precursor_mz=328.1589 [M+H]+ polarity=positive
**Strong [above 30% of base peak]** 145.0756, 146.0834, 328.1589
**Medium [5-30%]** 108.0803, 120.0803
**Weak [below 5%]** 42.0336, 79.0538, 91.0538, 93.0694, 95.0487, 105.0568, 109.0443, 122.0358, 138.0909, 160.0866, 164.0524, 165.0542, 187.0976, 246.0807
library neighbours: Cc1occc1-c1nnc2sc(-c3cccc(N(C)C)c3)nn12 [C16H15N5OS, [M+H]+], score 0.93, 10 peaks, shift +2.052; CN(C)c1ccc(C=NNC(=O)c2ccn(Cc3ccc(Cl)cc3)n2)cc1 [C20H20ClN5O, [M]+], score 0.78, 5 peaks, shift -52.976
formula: C17H21N5S
precursor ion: C17H22N5S+
fragments: 120.0803 C8H10N+, 108.0803 C7H10N+, 42.0336 C2H4N+
smiles: CN(C)c1cccc(-c2nn3c(C4CCCCC4)nnc3s2)c1
instrument: Orbitrap ID-X
collision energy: stepped or merged NCE 20/45/60
